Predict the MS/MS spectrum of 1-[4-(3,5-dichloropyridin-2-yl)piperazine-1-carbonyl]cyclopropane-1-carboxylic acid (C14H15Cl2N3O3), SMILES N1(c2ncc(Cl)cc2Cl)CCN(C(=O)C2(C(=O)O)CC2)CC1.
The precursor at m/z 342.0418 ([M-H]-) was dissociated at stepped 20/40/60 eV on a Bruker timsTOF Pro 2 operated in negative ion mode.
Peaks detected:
strong (>30%): 298.053 110.062
medium (5-30%): 342.043 83.051
weak (<5%): 230.025 186.983 160.968
